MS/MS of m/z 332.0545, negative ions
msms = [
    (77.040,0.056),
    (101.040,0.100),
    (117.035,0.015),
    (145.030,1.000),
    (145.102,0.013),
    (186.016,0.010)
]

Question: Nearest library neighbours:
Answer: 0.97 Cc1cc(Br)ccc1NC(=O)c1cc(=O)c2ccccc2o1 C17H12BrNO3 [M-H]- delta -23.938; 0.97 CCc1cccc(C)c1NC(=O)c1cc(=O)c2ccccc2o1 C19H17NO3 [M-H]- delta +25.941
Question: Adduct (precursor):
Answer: [M-H]-
Question: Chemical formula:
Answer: C17H10F3NO3
Question: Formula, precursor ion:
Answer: C17H9F3NO3-
Question: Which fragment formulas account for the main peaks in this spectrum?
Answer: 145.030 C9H5O2-; 101.040 C8H5-
Question: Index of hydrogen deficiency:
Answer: 12
Question: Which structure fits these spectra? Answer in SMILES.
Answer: O=C(Nc1cccc(C(F)(F)F)c1)c1cc(=O)c2ccccc2o1
Question: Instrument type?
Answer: Bruker timsTOF Pro 2
Question: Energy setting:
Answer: 40 eV
Question: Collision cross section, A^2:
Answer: 173.3
